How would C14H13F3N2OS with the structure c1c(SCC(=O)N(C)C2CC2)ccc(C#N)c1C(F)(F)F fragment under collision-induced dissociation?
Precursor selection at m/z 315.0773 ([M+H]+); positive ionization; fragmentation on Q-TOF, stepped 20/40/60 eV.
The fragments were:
BEGIN PEAKS
[315.078,100] "C14H14F3N2OS+"
[196.003,81] "C9H4F2NS+"
[72.081,76] "C4H10N+"
[216.010,75] "C9H5F3NS+"
[152.031,50]
[295.072,10] "C14H13F2N2OS+"
[146.006,9] "C8H4NS+"
[98.060,8] "C5H8NO+"
END PEAKS
